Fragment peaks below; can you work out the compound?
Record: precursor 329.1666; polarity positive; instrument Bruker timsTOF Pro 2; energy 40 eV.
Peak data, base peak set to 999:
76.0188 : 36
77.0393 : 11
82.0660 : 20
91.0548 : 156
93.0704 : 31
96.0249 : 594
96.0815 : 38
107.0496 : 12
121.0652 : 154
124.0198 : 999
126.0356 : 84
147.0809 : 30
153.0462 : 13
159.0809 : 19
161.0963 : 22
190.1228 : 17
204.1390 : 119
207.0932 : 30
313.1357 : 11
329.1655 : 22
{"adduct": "[M+H]+", "formula": "C19H21FN2O2", "smiles": "COc1ccccc1CC1CCN(C(=O)c2cncc(F)c2)CC1"}
